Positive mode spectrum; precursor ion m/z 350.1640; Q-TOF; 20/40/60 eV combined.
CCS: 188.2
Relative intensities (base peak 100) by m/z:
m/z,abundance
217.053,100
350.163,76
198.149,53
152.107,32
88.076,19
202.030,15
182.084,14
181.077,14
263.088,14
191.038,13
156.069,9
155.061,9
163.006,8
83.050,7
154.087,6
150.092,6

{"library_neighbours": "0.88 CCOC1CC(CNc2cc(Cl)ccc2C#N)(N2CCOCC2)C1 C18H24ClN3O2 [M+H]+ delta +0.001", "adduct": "[M+H]+", "formula": "C18H24ClN3O2", "fragments": "217.053 C12H10ClN2+; 198.149 C11H20NO2+; 152.107 C9H14NO+", "groups": "tertiary amine; aniline nitrogen; nitrile; benzene ring; morpholine; aryl chloride", "name": "2-chloro-4-({[3-ethoxy-1-(morpholin-4-yl)cyclobutyl]methyl}amino)benzonitrile", "smiles": "CCOC1CC(CNc2ccc(C#N)c(Cl)c2)(N2CCOCC2)C1"}
